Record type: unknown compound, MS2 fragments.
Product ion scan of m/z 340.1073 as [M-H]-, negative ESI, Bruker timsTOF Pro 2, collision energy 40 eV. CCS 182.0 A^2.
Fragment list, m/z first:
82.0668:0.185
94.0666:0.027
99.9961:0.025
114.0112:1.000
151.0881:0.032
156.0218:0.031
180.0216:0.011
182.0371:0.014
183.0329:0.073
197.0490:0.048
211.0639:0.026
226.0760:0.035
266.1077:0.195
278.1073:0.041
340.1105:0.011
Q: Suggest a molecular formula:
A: C15H20ClN3O4
Q: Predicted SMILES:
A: Cn1cc(Cl)cc1C(=O)N1CCN(C2(C(=O)O)CCOC2)CC1
